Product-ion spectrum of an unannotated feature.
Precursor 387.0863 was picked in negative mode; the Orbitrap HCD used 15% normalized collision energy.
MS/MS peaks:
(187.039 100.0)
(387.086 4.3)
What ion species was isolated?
[M-H]-
What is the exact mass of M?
388.0947
What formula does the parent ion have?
C23H15O6-
Key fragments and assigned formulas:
187.039 C11H7O3-
What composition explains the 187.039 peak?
C11H7O3-
The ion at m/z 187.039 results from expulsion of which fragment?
C12H8O3
Formula:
C23H16O6
rdbe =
16
What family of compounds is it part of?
Naphthalenes / Naphthalenecarboxylic acids and derivatives
Which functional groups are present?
carboxylic acid, phenol, benzene ring
Proposed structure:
c1(O)c(C(=O)O)cc2ccccc2c1Cc1c(O)c(C(=O)O)cc2ccccc12
Which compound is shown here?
Pamoic acid
